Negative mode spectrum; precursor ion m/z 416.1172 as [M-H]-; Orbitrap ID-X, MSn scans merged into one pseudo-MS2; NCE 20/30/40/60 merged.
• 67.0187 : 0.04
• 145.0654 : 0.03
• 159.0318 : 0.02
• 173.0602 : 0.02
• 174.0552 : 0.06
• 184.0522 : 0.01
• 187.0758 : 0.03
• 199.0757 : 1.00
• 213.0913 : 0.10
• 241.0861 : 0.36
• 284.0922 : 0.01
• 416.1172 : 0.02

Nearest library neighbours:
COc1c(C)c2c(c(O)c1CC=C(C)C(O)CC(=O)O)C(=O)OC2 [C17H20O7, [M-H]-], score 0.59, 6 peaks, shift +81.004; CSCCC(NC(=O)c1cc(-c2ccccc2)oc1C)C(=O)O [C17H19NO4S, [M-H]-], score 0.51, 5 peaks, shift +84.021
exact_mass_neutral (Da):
417.1246
Write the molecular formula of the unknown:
C21H23NO6S
Which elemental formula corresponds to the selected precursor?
C21H22NO6S-
Top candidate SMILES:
Cc1coc2c1c(C)cc1oc(=O)c(CC(=O)NC3(C)CCS(=O)(=O)C3)c(C)c12
